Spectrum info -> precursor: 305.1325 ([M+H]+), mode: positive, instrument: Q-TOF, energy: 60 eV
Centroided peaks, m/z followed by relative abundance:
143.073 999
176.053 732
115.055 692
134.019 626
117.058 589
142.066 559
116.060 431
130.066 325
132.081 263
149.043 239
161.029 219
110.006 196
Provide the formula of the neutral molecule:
C16H20N2O2S
What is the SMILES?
Cc1sc(-n2cccc2)c(C(=O)NCC2CCOC2)c1C
What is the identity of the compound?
4,5-dimethyl-N-[(oxolan-3-yl)methyl]-2-(1H-pyrrol-1-yl)thiophene-3-carboxamide
